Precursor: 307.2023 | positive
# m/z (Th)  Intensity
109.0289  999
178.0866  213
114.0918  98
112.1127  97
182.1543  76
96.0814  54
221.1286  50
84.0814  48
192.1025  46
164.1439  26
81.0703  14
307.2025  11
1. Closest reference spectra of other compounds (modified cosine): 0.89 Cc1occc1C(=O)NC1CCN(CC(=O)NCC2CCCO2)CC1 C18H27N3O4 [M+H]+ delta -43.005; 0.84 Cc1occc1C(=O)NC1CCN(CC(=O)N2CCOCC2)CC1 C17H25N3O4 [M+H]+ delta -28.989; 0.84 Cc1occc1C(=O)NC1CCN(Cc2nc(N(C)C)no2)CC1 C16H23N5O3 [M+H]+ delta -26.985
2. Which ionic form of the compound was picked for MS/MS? [M+H]+
3. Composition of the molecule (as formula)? C17H26N2O3
4. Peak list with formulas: 221.1286 C12H17N2O2+; 182.1543 C11H20NO+; 178.0866 C10H12NO2+; 114.0918 C6H12NO+; 112.1127 C7H14N+; 109.0289 C6H5O2+; 96.0814 C6H10N+; 84.0814 C5H10N+
5. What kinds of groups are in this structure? amide, alcohol, tertiary amine, piperidine, furan
6. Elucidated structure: Cc1occc1C(=O)NC1CCN(CCC2(O)CCC2)CC1
7. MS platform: Bruker timsTOF Pro 2
8. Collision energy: 40 eV
9. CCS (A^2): 177.0
